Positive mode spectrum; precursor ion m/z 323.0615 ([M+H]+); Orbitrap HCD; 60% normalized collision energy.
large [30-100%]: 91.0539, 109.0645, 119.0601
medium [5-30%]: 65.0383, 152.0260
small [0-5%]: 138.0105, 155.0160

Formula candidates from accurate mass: C15H15ClN2O2S (-0.2 ppm), C11H5F3N8O (+1.2 ppm), C10H12F2N4O4S (-1.6 ppm), C17H16Cl2O2 (+4.6 ppm); 48 CHNOPSFCl formulas within 5 ppm. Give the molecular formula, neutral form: C15H15ClN2O2S. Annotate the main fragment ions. 152.0260 C8H7ClN+, 119.0601 C7H7N2+, 91.0539 C7H7+. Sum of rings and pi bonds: 9. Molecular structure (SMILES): CN=C(NS(=O)(=O)c1ccc(C)cc1)c1ccc(Cl)cc1.
